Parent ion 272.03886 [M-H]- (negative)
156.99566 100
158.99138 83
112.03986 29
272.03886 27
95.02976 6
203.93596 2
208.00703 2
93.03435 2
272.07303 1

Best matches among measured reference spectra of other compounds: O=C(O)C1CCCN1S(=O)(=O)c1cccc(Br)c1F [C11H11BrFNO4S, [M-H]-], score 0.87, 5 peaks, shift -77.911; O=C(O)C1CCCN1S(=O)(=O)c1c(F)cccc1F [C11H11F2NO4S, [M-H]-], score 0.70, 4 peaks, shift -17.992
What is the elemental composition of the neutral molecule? C11H12FNO4S
Give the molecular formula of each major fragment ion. 112.03986 C5H6NO2-; 95.02976 C6H4F-
Can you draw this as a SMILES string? O=C(O)C1CCCN1S(=O)(=O)c1ccccc1F
Instrument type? Orbitrap ID-X
Which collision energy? NCE 15%
